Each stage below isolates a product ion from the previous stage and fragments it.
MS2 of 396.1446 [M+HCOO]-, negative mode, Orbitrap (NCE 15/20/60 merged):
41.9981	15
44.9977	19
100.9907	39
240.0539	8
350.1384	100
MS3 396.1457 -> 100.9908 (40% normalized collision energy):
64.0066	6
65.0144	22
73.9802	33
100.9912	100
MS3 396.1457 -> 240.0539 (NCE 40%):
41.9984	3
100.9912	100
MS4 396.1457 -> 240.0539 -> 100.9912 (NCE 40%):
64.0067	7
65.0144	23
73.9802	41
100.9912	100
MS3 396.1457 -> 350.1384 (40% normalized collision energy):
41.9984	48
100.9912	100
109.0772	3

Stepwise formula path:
C17H23ClN5O4- -(C14H21N3O4)-> C3H2ClN2-
C17H23ClN5O4- -(C7H12N2O2)-> C10H11ClN3O2- -(C7H9NO2)-> C3H2ClN2-
C17H23ClN5O4- -(CH2O2)-> C16H21ClN5O2-
Formula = C16H22ClN5O2
Smiles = Cc1cc(CC(=O)NC2CC(Cn3cc(Cl)cn3)CC2O)n(C)n1
